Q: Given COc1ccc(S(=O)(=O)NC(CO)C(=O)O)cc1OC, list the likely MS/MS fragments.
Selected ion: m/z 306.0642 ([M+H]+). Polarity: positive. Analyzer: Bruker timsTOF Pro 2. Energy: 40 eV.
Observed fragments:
strong (>30%): 77.0391 88.0392 94.0414 137.0602 153.0543
medium (5-30%): 70.0288 121.0277 122.0359
